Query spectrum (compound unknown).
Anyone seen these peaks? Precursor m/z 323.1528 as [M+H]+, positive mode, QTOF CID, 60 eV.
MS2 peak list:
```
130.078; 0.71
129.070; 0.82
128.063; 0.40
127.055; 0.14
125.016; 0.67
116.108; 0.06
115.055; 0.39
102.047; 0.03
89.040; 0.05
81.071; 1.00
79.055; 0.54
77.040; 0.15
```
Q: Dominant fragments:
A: 130.078 C10H10+; 129.070 C10H9+; 81.071 C6H9+
Q: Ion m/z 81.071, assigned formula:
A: C6H9+
Q: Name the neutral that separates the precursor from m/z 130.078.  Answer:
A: C7H14ClN2O2
Q: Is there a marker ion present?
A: 125.016 = chlorobenzyl, 77.040 = phenyl
Q: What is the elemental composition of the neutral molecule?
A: C17H23ClN2O2
Q: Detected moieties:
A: alcohol, urea, benzene ring, aryl chloride
Q: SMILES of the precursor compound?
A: O=C(NC1CCC(CO)C1)NC1CC(c2cccc(Cl)c2)C1
